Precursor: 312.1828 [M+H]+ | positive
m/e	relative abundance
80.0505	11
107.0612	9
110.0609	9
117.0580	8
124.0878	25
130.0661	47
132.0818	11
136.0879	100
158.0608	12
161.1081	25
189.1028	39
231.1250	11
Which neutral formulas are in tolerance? C17H21N5O (+2.9 ppm), C11H23F2N5O3 (-4.4 ppm), C12H21F4N5 (+7.1 ppm); 20 CHNOPSFCl formulas within 10 ppm
Which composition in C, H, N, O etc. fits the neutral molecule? C17H21N5O
Precursor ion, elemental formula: C17H22N5O+
Note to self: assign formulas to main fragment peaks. 189.1028 C11H13N2O+; 136.0879 C7H10N3+; 130.0661 C9H8N+
The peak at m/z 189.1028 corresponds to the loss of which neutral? C6H9N3
Output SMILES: c1(C)nc(NCC2CC(=O)N(C)C2c2ccncc2)ncc1C
Which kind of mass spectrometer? Bruker timsTOF Pro 2
Which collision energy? 40 eV
CCS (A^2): 175.6
